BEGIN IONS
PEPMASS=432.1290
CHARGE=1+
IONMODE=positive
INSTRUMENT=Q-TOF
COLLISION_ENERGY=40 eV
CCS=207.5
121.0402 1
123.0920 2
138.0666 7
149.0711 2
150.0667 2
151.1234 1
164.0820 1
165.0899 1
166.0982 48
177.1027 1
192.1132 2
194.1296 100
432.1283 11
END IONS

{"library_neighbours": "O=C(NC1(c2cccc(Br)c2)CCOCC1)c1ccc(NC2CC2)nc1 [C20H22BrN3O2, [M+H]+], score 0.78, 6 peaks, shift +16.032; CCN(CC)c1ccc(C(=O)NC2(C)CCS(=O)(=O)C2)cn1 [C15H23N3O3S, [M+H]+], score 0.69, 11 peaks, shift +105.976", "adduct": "[M+H]+", "formula": "C21H26BrN3O2", "fragments": "194.1296 C10H16N3O+; 166.0982 C8H12N3O+", "smiles": "CCN(CC)c1ccc(C(=O)NC2(c3cccc(Br)c3)CCOCC2)cn1"}
